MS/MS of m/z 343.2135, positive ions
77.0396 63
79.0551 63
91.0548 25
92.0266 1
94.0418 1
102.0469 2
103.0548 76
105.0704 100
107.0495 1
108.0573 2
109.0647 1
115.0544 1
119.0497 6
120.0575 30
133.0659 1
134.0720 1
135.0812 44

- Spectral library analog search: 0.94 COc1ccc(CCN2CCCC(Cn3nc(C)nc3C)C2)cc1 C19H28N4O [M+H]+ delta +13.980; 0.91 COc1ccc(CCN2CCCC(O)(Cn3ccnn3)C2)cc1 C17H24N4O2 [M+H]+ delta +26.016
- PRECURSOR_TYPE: [M+H]+
- Calc. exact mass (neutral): 342.2056
- Which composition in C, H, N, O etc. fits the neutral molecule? C19H26N4O2
- Peak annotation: 135.0812 C9H11O+; 120.0575 C6H6N3+; 119.0497 C8H7O+; 105.0704 C8H9+; 103.0548 C8H7+; 91.0548 C7H7+; 79.0551 C6H7+; 77.0396 C6H5+
- how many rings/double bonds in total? 9
- Translate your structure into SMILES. CCc1c(NC(=O)C(C)C2CC2)nnn1CCc1ccc(OC)cc1
- Known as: 2-cyclopropyl-N-{5-ethyl-1-[2-(4-methoxyphenyl)ethyl]-1H-1,2,3-triazol-4-yl}propanamide
- MS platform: Bruker timsTOF Pro 2
- Collision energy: 60 eV
- CCS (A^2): 182.8
